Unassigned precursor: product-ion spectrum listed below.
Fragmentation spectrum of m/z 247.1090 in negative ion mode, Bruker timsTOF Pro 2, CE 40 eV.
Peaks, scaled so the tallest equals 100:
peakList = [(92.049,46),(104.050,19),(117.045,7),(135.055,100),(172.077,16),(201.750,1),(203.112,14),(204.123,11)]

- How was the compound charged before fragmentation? [M-H]-
- Determine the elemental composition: C13H16N2O3
- Substance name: 3-methyl-1-(6-methylpyridine-2-carbonyl)pyrrolidine-3-carboxylic acid
- Assigned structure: Cc1cccc(C(=O)N2CCC(C)(C(=O)O)C2)n1
